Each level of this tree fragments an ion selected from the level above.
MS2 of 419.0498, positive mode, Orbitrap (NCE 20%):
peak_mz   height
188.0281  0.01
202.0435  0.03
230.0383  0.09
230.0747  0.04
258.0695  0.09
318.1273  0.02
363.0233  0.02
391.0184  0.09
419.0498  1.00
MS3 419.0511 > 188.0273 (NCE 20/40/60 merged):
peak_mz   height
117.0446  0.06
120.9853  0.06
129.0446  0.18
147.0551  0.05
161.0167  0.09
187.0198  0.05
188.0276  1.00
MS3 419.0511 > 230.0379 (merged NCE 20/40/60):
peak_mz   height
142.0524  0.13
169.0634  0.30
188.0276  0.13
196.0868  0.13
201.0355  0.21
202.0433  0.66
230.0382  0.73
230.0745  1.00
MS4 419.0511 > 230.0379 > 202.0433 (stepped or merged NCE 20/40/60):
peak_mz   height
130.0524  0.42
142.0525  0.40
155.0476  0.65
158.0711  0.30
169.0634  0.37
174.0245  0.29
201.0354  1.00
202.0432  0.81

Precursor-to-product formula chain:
C19H17Cl2N4OS+ -(C10H11Cl2NO)-> C9H6N3S+
C19H17Cl2N4OS+ -(C8H9Cl2N)-> C11H8N3OS+ -(CO)-> C10H8N3S+
Q: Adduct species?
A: [M+H]+
Q: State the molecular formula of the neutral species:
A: C19H16Cl2N4OS
Q: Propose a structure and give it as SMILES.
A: N#Cc1cc2c(nc1SCC(=O)Nc1cc(Cl)ccc1Cl)C1CCN2CC1
